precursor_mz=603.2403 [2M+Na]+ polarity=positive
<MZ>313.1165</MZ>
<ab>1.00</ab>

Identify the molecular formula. C15H18N2O4. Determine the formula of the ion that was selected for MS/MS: C30H36N4NaO8+. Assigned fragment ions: 313.1165 C15H18N2NaO4+. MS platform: Bruker timsTOF Pro 2. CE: 20 eV. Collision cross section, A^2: 245.1.
